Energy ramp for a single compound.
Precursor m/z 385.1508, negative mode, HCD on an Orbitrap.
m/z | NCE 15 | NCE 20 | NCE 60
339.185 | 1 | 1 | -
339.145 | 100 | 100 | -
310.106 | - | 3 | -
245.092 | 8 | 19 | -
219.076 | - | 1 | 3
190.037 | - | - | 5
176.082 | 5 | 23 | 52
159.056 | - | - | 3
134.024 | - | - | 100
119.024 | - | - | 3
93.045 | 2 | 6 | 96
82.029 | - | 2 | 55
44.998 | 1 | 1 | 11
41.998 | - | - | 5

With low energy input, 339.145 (C18H19N4O3-) is the prominent product ion; with high energy input, 134.024 (C7H4NO2-) is.
{"adduct": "[M+HCOO]-", "fragments": "339.145 C18H19N4O3-, 245.092 C13H13N2O3-, 176.082 C9H10N3O-, 134.024 C7H4NO2-, 93.045 C5H5N2-, 82.029 C4H4NO-", "formula": "C18H20N4O3", "smiles": "C(=O)(Nc1ccc(OCC)cc1)N1CCN(c2cccnc2)C(=O)C1"}
